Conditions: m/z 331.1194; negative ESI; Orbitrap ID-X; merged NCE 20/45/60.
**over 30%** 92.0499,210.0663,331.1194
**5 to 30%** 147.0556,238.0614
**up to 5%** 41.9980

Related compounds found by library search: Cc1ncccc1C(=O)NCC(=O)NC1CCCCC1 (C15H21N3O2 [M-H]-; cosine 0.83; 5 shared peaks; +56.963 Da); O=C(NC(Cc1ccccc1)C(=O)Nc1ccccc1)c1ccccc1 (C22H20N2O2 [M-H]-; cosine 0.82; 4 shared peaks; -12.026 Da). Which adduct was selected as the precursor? [M-H]-. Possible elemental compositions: C11H20N6O4S (0.0 ppm), C16H20ClF3N2 (-0.1 ppm), C11H26ClFN4S2 (-1.4 ppm), C19H16N4O2 (-2.0 ppm); 34 CHNOPSFCl formulas within 5 ppm. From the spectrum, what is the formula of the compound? C19H16N4O2. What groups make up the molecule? amide; benzene ring; pyridine; pyrazole. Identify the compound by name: 2-{8-METHYL-3-OXO-2H,3H,5H-PYRAZOLO[4,3-C]QUINOLIN-2-YL}-N-PHENYLACETAMIDE. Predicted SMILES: Cc1ccc2ncc3c(=O)n(CC(=O)Nc4ccccc4)[nH]c3c2c1.
